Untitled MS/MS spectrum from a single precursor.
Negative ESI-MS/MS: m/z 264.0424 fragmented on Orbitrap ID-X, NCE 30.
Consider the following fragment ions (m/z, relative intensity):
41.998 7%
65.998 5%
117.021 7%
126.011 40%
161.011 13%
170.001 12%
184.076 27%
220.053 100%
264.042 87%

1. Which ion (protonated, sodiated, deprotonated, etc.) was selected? [M-H]-
2. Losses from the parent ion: CO2 (carbon dioxide) to 220.053
3. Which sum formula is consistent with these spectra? C13H12ClNO3
4. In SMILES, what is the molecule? O=C(O)c1ccc(NC(=O)C2CC=CC2)cc1Cl
